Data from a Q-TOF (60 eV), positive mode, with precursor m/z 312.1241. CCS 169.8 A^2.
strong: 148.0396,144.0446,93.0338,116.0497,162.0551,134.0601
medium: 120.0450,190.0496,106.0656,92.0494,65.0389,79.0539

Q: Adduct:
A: [M+H]+
Q: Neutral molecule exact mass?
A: 311.1158
Q: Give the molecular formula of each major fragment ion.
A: 148.0396 C8H6NO2+; 144.0446 C9H6NO+; 93.0338 C6H5O+
Q: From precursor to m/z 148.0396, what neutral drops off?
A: C10H12O2
Q: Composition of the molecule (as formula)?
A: C18H17NO4
Q: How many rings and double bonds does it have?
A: 11
Q: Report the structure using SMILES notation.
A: CCC(=O)Oc1cccc(N2C(=O)C3C4C=CC(C4)C3C2=O)c1
Q: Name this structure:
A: 3-{3,5-dioxo-4-azatricyclo[5.2.1.0,2,6]dec-8-en-4-yl}phenyl propanoate
